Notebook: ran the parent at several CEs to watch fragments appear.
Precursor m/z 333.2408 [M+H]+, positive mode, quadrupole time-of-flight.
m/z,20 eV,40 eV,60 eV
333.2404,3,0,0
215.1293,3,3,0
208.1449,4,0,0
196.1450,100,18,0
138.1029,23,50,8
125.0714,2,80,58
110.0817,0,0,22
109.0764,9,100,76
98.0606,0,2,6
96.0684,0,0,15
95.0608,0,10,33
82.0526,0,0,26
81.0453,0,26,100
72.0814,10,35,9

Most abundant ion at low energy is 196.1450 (C10H18N3O+); at high energy it is 81.0453 (C4H5N2+).
FRAGMENTS: 196.1450 C10H18N3O+, 138.1029 C7H12N3+, 125.0714 C6H9N2O+, 109.0764 C6H9N2+, 96.0684 C5H8N2+, 95.0608 C5H7N2+, 81.0453 C4H5N2+, 72.0814 C4H10N+
FORMULA: C17H28N6O
SMILES: CCN1CCOC(CNCc2ccnn2CC)C1c1cnn(C)c1
